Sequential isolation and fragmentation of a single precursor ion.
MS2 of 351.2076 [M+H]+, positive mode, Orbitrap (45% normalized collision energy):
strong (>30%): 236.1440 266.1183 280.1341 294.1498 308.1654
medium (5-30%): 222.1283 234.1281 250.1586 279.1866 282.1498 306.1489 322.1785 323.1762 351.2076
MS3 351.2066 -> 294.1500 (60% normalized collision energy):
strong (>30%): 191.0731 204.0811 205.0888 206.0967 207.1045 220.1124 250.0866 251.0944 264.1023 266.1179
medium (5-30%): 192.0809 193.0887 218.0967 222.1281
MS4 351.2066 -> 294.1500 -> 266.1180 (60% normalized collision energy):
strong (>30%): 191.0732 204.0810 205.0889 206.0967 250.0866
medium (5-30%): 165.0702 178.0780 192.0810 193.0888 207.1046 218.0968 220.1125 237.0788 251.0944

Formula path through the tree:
C22H27N2O2+ -(C3H7N)-> C19H20NO2+ -(C2H4)-> C17H16NO2+
Which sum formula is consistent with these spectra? C22H26N2O2. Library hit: vinpocetine. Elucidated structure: c12ccccc1n1c3c2CCN2CCCC(CC)(C=C1C(=O)OCC)C32. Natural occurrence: Catharanthus roseus.
